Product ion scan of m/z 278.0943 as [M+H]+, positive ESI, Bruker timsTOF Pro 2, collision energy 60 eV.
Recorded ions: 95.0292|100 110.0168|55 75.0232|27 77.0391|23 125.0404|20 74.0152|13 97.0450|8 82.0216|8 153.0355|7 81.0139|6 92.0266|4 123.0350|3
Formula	C13H12FN3O3
Groups	amide; methoxy; benzene ring; pyrimidine; aryl fluoride
Smiles	COc1cc(C(=O)Nc2cc(C)[nH]c(=O)n2)ccc1F
